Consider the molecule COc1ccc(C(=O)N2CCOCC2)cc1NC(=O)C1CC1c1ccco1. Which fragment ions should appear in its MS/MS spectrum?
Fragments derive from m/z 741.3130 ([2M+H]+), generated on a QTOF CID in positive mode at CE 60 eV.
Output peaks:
• 79.0543 — 31 [C6H7+]
• 107.0501 — 49 [C7H7O+]
• 114.0551 — 50 [C5H8NO2+]
• 135.0444 — 202 [C8H7O2+]
• 150.0553 — 62 [C8H8NO2+]
• 237.1233 — 217 [C12H17N2O3+]
• 284.0922 — 999 [C16H14NO4+]
• 371.1606 — 151 [C20H23N2O5+]
